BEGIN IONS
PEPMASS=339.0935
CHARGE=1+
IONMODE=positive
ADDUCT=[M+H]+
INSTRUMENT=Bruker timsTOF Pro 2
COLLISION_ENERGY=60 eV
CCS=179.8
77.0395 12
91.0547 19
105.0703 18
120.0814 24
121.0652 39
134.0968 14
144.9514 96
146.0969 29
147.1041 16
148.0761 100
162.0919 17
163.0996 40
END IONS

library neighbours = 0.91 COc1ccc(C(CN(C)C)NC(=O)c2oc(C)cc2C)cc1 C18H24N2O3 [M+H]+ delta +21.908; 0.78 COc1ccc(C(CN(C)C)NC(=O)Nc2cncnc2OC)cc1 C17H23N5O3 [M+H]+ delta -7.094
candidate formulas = C16H19ClN2O2S (+1.9 ppm), C21H16ClFO (-3.4 ppm), C9H13F3N8OS (-6.8 ppm); 102 CHNOPSFCl formulas within 10 ppm
formula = C16H19ClN2O2S
precursor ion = C16H20ClN2O2S+
fragments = 148.0761 C9H10NO+, 144.9514 C5H2ClOS+, 121.0652 C8H9O+
smiles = COc1ccc(C(CN(C)C)NC(=O)c2sccc2Cl)cc1
